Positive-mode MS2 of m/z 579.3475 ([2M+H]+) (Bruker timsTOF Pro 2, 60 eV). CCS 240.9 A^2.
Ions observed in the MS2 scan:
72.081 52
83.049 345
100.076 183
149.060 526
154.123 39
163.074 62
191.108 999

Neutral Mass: 289.1678
Precursor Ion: C34H47N2O6+
Fragments: 191.108 C12H15O2+; 149.060 C9H9O2+; 83.049 C5H7O+
Formula: C17H23NO3
Rdbe: 7
Groups: amide, benzene ring
Smiles: CC1CC1C(=O)NCC(C)(C)c1ccc2c(c1)OCCO2
